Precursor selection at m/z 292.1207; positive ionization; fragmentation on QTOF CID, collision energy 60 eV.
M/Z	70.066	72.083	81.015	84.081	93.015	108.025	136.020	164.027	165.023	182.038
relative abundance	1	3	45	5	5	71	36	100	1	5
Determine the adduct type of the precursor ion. [M+H]+
Which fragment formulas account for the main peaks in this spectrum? 164.027 C7H3FN3O+, 84.081 C5H10N+
Suggest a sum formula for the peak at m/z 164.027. C7H3FN3O+
Neutral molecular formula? C13H14FN5O2
Degrees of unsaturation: 9
Elucidated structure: O=C(NCC(=O)N1CCCC1)c1cc(F)cc2n[nH]nc12
Compound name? 6-fluoro-N-[2-oxo-2-(pyrrolidin-1-yl)ethyl]-1H-1,2,3-benzotriazole-4-carboxamide
